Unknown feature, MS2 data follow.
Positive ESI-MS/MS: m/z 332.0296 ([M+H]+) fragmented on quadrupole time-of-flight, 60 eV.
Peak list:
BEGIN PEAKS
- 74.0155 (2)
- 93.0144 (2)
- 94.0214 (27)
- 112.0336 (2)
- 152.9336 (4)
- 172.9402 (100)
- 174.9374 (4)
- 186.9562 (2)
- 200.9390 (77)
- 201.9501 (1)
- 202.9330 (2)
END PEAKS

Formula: C13H15BrFNO3
Smiles: c1c(F)ccc(C(=O)N2CC(OC)CC2CO)c1Br
